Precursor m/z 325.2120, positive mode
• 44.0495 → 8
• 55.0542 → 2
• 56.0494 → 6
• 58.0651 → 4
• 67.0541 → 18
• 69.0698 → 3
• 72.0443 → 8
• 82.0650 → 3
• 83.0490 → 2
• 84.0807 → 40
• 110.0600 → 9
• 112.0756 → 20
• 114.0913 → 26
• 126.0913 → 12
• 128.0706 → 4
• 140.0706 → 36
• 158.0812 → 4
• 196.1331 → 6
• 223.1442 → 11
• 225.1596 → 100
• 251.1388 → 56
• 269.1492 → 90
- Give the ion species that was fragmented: [M+H]+
- Formula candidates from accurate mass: C17H28N2O4 (-0.6 ppm), C10H28N8O2S (-2.7 ppm), C14H29FN2O5 (-4.1 ppm); 11 CHNOPSFCl formulas within 5 ppm
- Top-ranked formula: C17H28N2O4
- Product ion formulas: 269.1492 C13H21N2O4+, 251.1388 C13H19N2O3+, 225.1596 C12H21N2O2+
- Predicted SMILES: CC(C)(C)OC(=O)N1CCCC(C(=O)N2CC3COCC3C2)C1
- Which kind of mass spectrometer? Orbitrap ID-X, MSn scans merged into one pseudo-MS2
- Which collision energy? merged NCE 15/20/40/60
